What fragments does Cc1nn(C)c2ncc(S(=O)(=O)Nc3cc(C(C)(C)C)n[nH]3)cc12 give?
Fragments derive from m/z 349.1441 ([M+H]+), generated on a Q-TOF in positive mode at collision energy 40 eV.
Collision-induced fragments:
94.066  0.11 [C6H8N+]; 108.082  0.09 [C7H10N+]; 124.088  1.00 [C6H10N3+]; 138.104  0.77 [C7H12N3+]; 139.111  0.47; 146.072  0.34 [C8H8N3+]
147.080  0.36; 148.087  0.43 [C8H10N3+]; 174.078  0.05; 194.040  0.07 [C8H8N3OS+]; 200.094  0.35; 212.050  0.11 [C8H10N3O2S+]
212.081  0.05; 227.105  0.59; 283.168  0.25; 349.145  0.07 [C15H21N6O2S+]
